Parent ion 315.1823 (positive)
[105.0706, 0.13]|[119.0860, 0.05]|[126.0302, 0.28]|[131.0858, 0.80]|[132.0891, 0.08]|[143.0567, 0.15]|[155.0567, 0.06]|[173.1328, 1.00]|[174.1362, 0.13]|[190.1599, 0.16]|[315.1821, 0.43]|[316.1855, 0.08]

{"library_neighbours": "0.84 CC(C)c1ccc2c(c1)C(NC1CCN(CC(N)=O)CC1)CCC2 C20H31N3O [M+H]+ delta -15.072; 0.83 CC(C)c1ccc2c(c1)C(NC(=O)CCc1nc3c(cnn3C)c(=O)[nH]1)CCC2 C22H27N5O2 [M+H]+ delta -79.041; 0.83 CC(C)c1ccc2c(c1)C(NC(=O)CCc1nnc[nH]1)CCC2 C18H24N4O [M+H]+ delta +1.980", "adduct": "[M+H]+", "neutral_mass": "314.1743", "formula": "C17H22N4O2", "rdbe": "9", "smiles": "O=C(Cn1cn[nH]c1=O)N1CCC(c2ccc(C)cc2)C1CC", "instrument": "Bruker timsTOF Pro 2", "collision_energy": "20 eV", "ccs": "179.4"}
